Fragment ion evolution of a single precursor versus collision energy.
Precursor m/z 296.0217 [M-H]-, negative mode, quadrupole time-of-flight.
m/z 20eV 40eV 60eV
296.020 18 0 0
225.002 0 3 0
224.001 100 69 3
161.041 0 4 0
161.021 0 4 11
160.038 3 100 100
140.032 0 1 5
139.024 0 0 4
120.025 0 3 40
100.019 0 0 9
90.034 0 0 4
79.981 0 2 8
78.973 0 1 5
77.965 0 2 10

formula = C10H10F3NO4S
smiles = O=C(O)CCNS(=O)(=O)c1cccc(C(F)(F)F)c1
